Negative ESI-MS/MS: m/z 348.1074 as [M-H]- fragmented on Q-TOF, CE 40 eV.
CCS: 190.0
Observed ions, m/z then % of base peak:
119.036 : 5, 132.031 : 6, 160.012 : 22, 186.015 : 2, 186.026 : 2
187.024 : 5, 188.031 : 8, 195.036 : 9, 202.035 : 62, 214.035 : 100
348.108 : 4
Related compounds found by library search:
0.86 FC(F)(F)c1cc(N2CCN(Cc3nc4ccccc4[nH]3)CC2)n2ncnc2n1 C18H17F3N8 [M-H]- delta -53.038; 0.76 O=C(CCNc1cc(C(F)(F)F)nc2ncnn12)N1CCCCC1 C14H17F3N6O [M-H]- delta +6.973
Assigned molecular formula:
C16H14F3N5O
Please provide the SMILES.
FC(F)(F)c1cc(NCC2CCOc3ccccc32)n2ncnc2n1
